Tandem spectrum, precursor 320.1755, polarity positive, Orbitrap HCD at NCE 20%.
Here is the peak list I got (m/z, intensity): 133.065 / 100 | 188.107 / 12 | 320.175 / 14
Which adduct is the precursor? [M+H]+. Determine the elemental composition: C20H21N3O. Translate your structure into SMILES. Cc1nc2ccccc2n1C1CN(Cc2ccc3c(c2)CCO3)C1.
